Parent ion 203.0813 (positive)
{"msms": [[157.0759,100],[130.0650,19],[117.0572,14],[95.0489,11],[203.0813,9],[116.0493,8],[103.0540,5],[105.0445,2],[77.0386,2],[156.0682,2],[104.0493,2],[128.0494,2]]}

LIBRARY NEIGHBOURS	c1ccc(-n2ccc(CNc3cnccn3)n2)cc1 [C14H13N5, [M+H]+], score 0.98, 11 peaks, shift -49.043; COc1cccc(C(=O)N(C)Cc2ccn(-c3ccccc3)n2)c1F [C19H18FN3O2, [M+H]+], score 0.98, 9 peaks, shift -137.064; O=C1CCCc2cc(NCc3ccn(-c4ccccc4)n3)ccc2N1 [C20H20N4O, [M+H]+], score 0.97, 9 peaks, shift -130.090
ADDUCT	[M+H]+
FORMULA	C11H10N2O2
SMILES	O=C(O)Cc1ccn(-c2ccccc2)n1
INSTRUMENT	Orbitrap ID-X
COLLISION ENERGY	stepped or merged NCE 20/30/60
